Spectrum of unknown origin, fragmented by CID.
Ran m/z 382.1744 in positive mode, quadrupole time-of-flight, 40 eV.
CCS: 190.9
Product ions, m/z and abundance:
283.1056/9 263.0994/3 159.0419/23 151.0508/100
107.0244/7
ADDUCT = [M+H]+
FORMULA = C19H22F3N3O2
SMILES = CC(C)CN(Cc1cccc(C(F)(F)F)c1)C(=O)c1cn2c(n1)COCC2
